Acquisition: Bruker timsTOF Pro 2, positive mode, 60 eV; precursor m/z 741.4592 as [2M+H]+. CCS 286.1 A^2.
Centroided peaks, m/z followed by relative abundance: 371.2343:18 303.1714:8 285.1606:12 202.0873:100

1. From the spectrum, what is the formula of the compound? C22H30N2O3
2. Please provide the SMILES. O=C1CCCN1Cc1ccc(C(=O)N2CCC(OC3CCCC3)CC2)cc1
